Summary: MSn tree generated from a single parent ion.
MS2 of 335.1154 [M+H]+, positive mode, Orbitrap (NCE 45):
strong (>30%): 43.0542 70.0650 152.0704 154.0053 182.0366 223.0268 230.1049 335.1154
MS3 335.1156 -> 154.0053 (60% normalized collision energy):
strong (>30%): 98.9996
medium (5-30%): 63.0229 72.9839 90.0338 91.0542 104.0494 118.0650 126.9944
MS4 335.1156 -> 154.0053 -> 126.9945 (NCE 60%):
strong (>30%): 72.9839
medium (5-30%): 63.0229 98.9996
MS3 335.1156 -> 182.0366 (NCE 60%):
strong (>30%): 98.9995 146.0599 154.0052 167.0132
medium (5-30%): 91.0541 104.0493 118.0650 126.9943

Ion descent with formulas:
C17H20ClN2O3+ -(C10H15NO2)-> C7H5ClNO+ -(CHN)-> C6H4ClO+
C17H20ClN2O3+ -(C8H11NO2)-> C9H9ClNO+
1. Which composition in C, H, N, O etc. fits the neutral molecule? C17H19ClN2O3
2. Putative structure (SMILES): Cc1nc(C(C)C)oc1C(=O)N1CC(C)Oc2c(Cl)cccc21
